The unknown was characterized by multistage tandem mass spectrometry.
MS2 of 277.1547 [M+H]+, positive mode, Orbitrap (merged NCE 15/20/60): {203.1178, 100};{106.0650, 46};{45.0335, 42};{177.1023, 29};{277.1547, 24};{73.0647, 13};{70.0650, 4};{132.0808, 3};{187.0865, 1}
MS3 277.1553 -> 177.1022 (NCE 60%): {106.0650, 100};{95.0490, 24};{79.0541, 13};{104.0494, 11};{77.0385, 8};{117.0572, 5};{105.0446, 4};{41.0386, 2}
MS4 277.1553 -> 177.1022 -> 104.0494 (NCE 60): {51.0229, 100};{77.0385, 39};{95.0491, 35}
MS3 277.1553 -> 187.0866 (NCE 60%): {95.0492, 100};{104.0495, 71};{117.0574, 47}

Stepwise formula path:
C15H21N2O3+ -(C5H8O2)-> C10H13N2O+ -(C3H7NO)-> C7H6N+
C15H21N2O3+ -(C4H10O2)-> C11H11N2O+
Molecular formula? C15H20N2O3. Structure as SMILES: CCOC(C)C(=O)NC1CCN(c2ccccc2)C1=O.
